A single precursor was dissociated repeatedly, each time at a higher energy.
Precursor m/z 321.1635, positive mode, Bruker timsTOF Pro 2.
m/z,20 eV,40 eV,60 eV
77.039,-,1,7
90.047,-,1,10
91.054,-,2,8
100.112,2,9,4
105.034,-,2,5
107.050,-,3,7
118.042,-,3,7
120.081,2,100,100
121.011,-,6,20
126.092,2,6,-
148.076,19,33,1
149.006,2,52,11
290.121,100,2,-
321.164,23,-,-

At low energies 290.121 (C16H20NO2S+) dominates the spectrum; 120.081 (C8H10N+) does so at high energies.
adduct	[M+H]+
fragments	290.121 C16H20NO2S+; 149.006 C8H5OS+; 148.076 C9H10NO+; 121.011 C7H5S+; 120.081 C8H10N+; 90.047 C7H6+
formula	C17H24N2O2S
smiles	CNC(=O)c1ccc(CSCC(=O)N2CCC(C)CC2)cc1
